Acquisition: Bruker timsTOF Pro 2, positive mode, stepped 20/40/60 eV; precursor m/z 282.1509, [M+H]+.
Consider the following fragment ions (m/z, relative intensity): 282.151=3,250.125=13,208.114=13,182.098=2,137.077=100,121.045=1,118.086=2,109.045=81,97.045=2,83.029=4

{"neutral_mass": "281.1427", "candidate_formulas": "C15H20FNO3 (+3.2 ppm), C13H17F2N5 (-5.6 ppm), C9H21FN5O2P (+6.9 ppm), C8H17F2N7O2 (+8.7 ppm); 17 CHNOPSFCl formulas within 10 ppm", "formula": "C15H20FNO3", "smiles": "COC(=O)CC(C)NC(=O)C(C)(C)c1ccc(F)cc1", "name": "methyl 3-[2-(4-fluorophenyl)-2-methylpropanamido]butanoate"}
